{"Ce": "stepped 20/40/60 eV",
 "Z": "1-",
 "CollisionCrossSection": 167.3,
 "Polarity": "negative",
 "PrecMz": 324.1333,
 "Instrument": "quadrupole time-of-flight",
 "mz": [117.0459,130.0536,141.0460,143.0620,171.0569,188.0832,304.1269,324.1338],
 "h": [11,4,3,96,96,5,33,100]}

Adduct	[M-H]-
Formula	C16H18F3N3O
Smiles	O=C(CCc1nc2ccccc2[nH]1)N1CCCC(C(F)(F)F)C1
